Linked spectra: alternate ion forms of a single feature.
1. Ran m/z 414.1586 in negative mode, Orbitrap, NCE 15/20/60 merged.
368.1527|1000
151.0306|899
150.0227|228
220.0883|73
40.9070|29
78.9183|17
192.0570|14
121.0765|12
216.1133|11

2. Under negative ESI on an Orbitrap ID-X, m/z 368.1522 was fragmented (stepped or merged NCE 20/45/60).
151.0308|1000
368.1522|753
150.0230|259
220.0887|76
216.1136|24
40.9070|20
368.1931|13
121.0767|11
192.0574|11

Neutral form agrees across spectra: 369.1604 from 414.1586 as [M+HCOO]-; 369.1595 from 368.1522 as [M-H]-.
{"formula": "C19H20FN5O2", "fragments": "from the [M+HCOO]- precursor, 368.1527 C19H19FN5O2-", "smiles": "O=C(c1n[nH]c2c1CCCC2)N1CCC(Nc2nc3c(F)cccc3o2)C1"}
